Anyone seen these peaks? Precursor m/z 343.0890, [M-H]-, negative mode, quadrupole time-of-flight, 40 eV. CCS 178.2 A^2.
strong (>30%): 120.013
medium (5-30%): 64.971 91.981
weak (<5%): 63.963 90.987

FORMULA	C15H21ClN2O3S
FRAGMENTS	120.013 C3H6NO2S-; 91.981 CH2NO2S-; 90.987 C2H3O2S-; 64.971 HO2S-; 63.963 O2S-
GROUPS	amide; sulfonamide; benzene ring; aryl chloride
SMILES	CC(C)(NC(=O)CCN1CCCS1(=O)=O)c1cccc(Cl)c1
